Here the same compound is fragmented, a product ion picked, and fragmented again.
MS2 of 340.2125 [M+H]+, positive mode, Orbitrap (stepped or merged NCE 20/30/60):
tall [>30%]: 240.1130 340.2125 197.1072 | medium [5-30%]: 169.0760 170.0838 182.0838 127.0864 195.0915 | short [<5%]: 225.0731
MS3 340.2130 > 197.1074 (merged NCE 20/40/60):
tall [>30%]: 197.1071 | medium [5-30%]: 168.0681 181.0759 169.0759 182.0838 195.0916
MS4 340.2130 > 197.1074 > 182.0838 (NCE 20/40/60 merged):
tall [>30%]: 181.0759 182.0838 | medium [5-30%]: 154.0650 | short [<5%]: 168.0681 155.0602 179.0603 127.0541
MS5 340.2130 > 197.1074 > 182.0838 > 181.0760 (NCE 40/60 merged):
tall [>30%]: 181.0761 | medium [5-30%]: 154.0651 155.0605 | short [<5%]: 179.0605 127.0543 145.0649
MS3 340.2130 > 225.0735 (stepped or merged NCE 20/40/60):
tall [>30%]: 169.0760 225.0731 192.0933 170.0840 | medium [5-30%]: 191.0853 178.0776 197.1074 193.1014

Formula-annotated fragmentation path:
C19H26N5O+ -(C6H13N3O)-> C13H13N2+ -(CH3)-> C12H10N2+ -(H)-> C12H9N2+
{"formula": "C19H25N5O", "smiles": "CN1CCN(C(=O)N2CCC(c3ccc4cccnc4n3)CC2)CC1"}
